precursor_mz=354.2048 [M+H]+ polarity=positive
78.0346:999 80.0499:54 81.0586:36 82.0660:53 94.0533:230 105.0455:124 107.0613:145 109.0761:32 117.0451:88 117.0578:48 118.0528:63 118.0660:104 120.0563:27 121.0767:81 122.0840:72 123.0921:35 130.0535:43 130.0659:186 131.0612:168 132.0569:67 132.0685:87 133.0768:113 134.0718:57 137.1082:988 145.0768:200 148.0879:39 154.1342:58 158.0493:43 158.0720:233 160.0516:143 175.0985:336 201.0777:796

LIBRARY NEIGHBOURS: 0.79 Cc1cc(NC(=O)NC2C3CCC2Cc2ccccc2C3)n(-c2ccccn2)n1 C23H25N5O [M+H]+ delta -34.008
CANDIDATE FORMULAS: C15H24FN7O2 (-0.1 ppm), C20H26F3NO (+2.5 ppm), C18H23N7O (+3.2 ppm), C14H29ClFN5O2 (-5.3 ppm), C17H30F3NOS (-7.1 ppm); 35 CHNOPSFCl formulas within 10 ppm
FORMULA: C18H23N7O
SMILES: Cc1cc(NC(=O)NCCc2c(C)nn(C)c2C)n(-c2ccccn2)n1
INSTRUMENT: Bruker timsTOF Pro 2
COLLISION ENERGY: 60 eV
CCS: 182.9
